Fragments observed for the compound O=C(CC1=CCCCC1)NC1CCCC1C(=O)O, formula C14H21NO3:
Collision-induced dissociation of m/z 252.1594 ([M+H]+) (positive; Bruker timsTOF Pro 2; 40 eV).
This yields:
dominant [over 30%]:
95.0496 95.0860 112.0761 123.0806
intermediate [5 to 30%]:
79.0546 81.0705 93.0704
minor [up to 5%]:
67.0546 84.0811 94.0650 130.0868
